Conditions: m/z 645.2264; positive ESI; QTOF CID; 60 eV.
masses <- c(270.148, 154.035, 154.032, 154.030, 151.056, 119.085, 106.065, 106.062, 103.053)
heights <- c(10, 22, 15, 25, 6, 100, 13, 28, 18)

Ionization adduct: [2M+Na]+
Anyone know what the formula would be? C15H21NO4S
Q: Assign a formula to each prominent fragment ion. 154.030 C5H9NNaOS+; 119.085 C9H11+; 106.062 C5H9NNa+
In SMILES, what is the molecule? CCc1ccc(CS(=O)(=O)N(CC(=O)O)C2CCC2)cc1
